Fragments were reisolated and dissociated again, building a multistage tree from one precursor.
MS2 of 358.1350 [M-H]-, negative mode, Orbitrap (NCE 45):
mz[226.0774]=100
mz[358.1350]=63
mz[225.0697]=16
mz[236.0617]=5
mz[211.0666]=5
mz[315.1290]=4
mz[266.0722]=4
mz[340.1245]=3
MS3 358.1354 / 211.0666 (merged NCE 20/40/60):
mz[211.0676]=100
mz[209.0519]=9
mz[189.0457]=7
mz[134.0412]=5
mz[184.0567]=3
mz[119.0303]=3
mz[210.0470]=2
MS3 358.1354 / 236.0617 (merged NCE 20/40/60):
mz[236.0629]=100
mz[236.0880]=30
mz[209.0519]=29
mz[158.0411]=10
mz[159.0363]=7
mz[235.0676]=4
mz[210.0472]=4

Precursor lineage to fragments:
C22H17FN3O-, minus C9H9NO gives C13H8FN2-
C22H17FN3O-, minus C8H10O gives C14H7FN3-
Question: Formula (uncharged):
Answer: C22H18FN3O
Question: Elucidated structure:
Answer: O=C(CCc1ccccc1)Nc1c(-c2ccc(F)cc2)nc2ccccn12
